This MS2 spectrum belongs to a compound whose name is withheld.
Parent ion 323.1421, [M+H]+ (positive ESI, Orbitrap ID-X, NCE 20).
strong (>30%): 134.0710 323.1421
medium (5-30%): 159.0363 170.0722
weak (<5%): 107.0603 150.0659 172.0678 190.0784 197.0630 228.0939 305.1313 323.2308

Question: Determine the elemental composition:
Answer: C14H16F2N6O
Question: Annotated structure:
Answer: CN(C(=O)c1cn(C)nc1C(F)F)C1CN(c2cnccn2)C1
